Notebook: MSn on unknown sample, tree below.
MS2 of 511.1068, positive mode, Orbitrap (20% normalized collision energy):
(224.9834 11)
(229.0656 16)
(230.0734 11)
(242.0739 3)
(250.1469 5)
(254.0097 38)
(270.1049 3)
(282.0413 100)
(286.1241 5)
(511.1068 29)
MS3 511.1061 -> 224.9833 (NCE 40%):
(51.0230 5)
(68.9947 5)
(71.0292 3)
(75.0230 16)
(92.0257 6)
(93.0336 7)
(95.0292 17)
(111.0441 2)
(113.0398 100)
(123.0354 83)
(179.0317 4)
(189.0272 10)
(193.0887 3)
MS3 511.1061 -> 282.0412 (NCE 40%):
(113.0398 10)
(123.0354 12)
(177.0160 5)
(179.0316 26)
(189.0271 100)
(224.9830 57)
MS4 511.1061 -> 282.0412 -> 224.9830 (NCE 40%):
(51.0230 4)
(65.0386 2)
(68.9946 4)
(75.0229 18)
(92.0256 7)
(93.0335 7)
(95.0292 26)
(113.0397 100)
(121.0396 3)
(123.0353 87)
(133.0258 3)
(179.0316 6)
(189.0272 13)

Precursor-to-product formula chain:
C24H23ClF3N2O3S+ -(C17H19ClN2)-> C7H4F3O3S+
C24H23ClF3N2O3S+ -(C14H12ClN)-> C10H11F3NO3S+ -(C3H7N)-> C7H4F3O3S+
{"adduct": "[M+H]+", "formula": "C24H22ClF3N2O3S", "smiles": "FC(F)(F)Oc1ccc(S(=O)(=O)NCCCN2c3ccccc3CCc3ccc(Cl)cc32)cc1", "name": "RTC-5"}
